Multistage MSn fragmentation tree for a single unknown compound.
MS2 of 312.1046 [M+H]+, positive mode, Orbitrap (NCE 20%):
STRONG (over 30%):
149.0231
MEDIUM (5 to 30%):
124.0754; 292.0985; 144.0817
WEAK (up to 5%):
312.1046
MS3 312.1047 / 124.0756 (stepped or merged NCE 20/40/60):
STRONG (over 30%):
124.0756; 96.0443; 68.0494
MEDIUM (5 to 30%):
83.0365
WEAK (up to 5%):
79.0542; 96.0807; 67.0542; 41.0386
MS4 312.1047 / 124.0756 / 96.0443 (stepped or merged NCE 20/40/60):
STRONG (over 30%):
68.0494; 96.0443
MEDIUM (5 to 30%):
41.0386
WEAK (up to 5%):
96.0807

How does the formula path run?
C15H16F2NO4+, minus C8H6F2O3 gives C7H10NO+, minus C2H4 gives C5H6NO+
Which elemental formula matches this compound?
C15H15F2NO4
Assigned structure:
O=C(O)c1cccc(C(=O)NCC23OCCCC2C3(F)F)c1
